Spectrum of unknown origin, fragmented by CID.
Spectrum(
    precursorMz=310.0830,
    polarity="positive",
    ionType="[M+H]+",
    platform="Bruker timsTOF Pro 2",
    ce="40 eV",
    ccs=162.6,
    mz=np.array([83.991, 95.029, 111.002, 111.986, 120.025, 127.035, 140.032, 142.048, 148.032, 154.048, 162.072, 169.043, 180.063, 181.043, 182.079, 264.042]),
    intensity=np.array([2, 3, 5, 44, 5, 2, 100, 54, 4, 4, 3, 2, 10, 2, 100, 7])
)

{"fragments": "182.079 C10H10F2N+; 142.048 C7H6F2N+; 140.032 C7H4F2N+", "formula": "C14H13F2N3OS", "groups": "amide; aniline nitrogen; benzene ring; pyrrolidine; thiazole; aryl fluoride", "name": "N-[1-(2,6-difluorophenyl)pyrrolidin-3-yl]-1,3-thiazole-4-carboxamide", "smiles": "O=C(NC1CCN(c2c(F)cccc2F)C1)c1cscn1"}
